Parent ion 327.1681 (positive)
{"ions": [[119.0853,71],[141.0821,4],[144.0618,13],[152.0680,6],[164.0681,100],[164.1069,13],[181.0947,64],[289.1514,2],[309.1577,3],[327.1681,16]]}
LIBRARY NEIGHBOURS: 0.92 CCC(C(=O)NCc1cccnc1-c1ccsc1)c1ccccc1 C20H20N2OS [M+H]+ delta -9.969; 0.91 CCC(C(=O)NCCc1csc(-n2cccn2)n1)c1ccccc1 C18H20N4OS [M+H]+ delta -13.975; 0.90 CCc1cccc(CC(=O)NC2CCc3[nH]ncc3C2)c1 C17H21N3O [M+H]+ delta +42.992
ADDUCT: [M+H]+
CANDIDATE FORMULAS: C17H21F3N2O (+0.7 ppm), C19H25ClF2 (-1.4 ppm), C7H19F5N8O (+1.9 ppm), C11H26N4O5S (-4.8 ppm); 21 CHNOPSFCl formulas within 5 ppm
FORMULA: C17H21F3N2O
FRAGMENTS: 309.1577 C17H20F3N2+, 181.0947 C7H12F3N2+, 164.1069 C10H14NO+, 164.0681 C7H9F3N+, 152.0680 C6H9F3N+, 144.0618 C7H8F2N+, 141.0821 C7H10FN2+, 119.0853 C9H11+
GROUPS: amide, secondary amine, benzene ring, piperidine, pyrrolidine, trifluoromethyl
SMILES: CCc1cccc(CC(=O)NCC23CNCC2(C(F)(F)F)C3)c1
INSTRUMENT: Orbitrap ID-X
COLLISION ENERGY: NCE 30
